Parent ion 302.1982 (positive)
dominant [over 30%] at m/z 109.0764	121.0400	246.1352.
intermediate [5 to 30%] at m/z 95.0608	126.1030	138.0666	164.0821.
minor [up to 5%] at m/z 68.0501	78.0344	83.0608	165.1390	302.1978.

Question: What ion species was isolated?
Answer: [M+H]+
Question: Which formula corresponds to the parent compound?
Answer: C16H23N5O
Question: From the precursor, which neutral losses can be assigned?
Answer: C4H8 (butene) to 246.1352
Question: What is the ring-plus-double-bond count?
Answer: 8
Question: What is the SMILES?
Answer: Cc1nn(C(C)(C)C)cc1C(C)NC(=O)Nc1cccnc1
Question: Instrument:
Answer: Bruker timsTOF Pro 2
Question: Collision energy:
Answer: 20/40/60 eV combined
Question: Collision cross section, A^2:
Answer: 177.7
